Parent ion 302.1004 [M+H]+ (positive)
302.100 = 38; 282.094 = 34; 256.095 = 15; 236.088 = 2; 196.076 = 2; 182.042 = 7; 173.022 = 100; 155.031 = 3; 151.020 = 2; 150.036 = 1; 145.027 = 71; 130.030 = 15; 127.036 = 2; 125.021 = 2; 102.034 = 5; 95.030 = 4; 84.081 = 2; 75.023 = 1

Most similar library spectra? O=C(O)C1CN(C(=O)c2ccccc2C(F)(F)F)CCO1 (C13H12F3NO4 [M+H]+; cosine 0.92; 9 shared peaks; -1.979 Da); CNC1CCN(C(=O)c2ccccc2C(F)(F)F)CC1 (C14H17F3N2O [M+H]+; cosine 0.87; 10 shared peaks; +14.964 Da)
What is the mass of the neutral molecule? 301.0926
MolecularFormula: C14H14F3NO3
Precursor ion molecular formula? C14H15F3NO3+
Top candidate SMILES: CC1(C(=O)O)CCN(C(=O)c2ccccc2C(F)(F)F)C1
Instrument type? Bruker timsTOF Pro 2
Energy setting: stepped 20/40/60 eV
CCS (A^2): 157.6
